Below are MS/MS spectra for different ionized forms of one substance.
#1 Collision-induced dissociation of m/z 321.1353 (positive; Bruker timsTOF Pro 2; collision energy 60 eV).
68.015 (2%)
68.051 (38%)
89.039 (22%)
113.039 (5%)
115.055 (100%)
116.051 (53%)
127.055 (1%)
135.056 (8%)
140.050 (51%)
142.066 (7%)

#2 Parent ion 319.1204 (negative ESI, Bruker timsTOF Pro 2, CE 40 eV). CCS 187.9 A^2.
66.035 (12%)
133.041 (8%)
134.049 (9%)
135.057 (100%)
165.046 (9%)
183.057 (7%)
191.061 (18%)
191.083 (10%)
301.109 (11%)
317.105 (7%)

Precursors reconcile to 320.1280 from 321.1353 as [M+H]+, 320.1277 from 319.1204 as [M-H]-.
FORMULA: C18H16N4O2
FRAGMENTS: from the [M+H]+ precursor, 140.050 C10H6N+, 135.056 C7H7N2O+, 116.051 C8H6N+, 115.055 C9H7+, 68.051 C4H6N+
SMILES: N#Cc1cccc(C2(NC(=O)c3cc(=O)[nH]c(C4CC4)n3)CC2)c1
NAME: N-[1-(3-cyanophenyl)cyclopropyl]-2-cyclopropyl-6-oxo-1,6-dihydropyrimidine-4-carboxamide
